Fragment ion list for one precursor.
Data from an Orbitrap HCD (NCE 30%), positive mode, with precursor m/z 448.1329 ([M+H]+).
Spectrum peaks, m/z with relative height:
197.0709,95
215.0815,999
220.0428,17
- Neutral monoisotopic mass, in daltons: 447.1253
- Parent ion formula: C24H22N3O4S+
- Can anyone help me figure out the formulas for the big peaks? 197.0709 C12H9N2O+
- Which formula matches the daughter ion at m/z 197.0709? C12H9N2O+
- Fragment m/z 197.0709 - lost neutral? C12H13NO3S
- What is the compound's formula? C24H21N3O4S
- Number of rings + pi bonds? 16
- What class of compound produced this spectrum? Benzenoids > Naphthalenes
- What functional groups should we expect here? ester, amide, methoxy, benzene ring, thiophene, pyrazole
- What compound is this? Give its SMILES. C1Cc2c(n[nH]c2C(=O)Nc2ccc3sc(C(=O)OC)c(OCC)c3c2)-c2ccccc21
- Compound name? METHYL 5-{1H,4H,5H-BENZO[G]INDAZOLE-3-AMIDO}-3-ETHOXY-1-BENZOTHIOPHENE-2-CARBOXYLATE
